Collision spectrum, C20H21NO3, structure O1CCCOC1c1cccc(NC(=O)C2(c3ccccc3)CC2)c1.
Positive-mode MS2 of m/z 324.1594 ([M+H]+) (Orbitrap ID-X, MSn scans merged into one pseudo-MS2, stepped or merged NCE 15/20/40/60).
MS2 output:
91.054 30 [C7H7+]
105.033 15 [C7H5O+]
115.054 36 [C9H7+]
117.070 83 [C9H9+]
119.085 11 [C9H11+]
120.044 12 [C7H6NO+]
148.039 13 [C8H6NO2+]
222.128 10 [C16H16N+]
238.123 18 [C16H16NO+]
250.123 74 [C17H16NO+]
266.118 100 [C17H16NO2+]
324.159 34 [C20H22NO3+]
